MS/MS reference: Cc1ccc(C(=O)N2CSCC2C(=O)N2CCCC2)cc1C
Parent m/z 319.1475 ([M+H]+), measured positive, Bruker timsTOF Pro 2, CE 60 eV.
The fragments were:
strong (>30%): 105.0708 [C8H9+]
medium (5-30%): 77.0386 [C6H5+] 79.0531 79.0560 103.0549 [C8H7+] 125.0159 [C5H5N2S+] 133.0660 [C9H9O+] 133.0688
weak (<5%): 72.0807 [C4H10N+] 126.0357 [C6H8NS+] 136.0788
CCS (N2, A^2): 250.2
